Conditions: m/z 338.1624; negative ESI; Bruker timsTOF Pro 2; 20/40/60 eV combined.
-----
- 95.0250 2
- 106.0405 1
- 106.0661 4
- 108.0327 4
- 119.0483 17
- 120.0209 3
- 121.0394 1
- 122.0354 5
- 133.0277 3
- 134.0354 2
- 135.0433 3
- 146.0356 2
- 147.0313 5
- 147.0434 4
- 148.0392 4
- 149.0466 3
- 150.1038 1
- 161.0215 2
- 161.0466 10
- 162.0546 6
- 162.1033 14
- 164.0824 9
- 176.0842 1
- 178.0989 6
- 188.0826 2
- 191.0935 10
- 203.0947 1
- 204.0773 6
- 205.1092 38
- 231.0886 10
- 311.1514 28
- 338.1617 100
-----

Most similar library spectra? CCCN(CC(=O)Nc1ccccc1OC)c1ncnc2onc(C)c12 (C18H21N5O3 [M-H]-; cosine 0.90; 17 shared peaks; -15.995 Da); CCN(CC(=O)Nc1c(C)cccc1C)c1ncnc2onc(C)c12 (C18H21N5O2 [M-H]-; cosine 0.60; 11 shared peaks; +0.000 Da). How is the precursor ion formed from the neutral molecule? [M-H]-. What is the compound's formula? C18H21N5O2. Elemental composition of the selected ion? C18H20N5O2-. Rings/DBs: 11. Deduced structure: CCCN(CC(=O)Nc1ccccc1C)c1ncnc2onc(C)c12.
